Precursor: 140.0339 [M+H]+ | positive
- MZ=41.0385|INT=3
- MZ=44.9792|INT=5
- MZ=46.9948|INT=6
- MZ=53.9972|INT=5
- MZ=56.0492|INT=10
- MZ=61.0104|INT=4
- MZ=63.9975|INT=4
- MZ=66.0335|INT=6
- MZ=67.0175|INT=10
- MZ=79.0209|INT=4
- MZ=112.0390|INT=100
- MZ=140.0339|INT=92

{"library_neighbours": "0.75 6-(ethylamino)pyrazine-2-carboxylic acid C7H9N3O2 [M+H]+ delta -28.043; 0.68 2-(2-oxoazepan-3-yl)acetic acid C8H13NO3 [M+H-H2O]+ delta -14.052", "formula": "C6H5NO3", "fragments": "112.0390 C5H6NO2+; 66.0335 C4H4N+", "class": "Pyridines and derivatives / Pyridinecarboxylic acids and derivatives", "np_class": "Amino acids and Peptides; Small peptides", "smiles": "O=C(O)c1ncccc1O", "name": "3-HYDROXYPICOLINIC ACID", "reported_from": "Streptomyces virginiae, Aloe africana", "instrument": "Orbitrap ID-X", "collision_energy": "stepped or merged NCE 20/45/60"}
